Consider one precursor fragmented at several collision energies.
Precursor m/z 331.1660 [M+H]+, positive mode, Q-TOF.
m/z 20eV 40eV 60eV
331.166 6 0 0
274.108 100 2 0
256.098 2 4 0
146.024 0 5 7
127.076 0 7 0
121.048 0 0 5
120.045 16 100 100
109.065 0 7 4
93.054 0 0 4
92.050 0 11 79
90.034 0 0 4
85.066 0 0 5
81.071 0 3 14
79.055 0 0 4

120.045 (C7H6NO+) becomes the base peak at high energy, while 274.108 (C15H16NO4+) holds that role at low energy.
Fragment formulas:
274.108 C15H16NO4+, 120.045 C7H6NO+, 92.050 C6H6N+, 81.071 C6H9+
Neutral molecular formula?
C18H22N2O4
Which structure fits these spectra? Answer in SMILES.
C1CCC(CC(=O)Nc2ccc(C(=O)NC3CC3)cc2)(C(=O)O)C1
Common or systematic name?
1-({[4-(cyclopropylcarbamoyl)phenyl]carbamoyl}methyl)cyclopentane-1-carboxylic acid
